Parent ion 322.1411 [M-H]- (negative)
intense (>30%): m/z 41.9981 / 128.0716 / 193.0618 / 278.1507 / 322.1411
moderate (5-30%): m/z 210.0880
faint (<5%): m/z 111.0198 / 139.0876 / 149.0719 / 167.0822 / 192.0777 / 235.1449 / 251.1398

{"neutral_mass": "323.1481", "candidate_formulas": "C15H27ClFNOS (-0.7 ppm), C11H17F4N7 (+0.7 ppm), C15H21N3O5 (+0.8 ppm), C18H20F3NO (-4.1 ppm), C10H21F4N3O4 (+4.8 ppm); 19 CHNOPSFCl formulas within 5 ppm", "formula": "C15H21N3O5", "smiles": "CC1(C(=O)O)CCN(C(=O)C2CCC3(CC2)NC(=O)NC3=O)C1", "instrument": "Orbitrap ID-X", "collision_energy": "NCE 20/30/60 merged"}
